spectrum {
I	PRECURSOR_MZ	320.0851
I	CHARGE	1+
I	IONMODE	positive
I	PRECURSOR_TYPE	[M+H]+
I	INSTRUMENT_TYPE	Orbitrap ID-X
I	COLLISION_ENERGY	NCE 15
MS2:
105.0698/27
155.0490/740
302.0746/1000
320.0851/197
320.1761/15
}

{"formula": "C18H13N3OS", "smiles": "Cc1ccc2nsnc2c1NC(=O)c1cccc2ccccc12"}
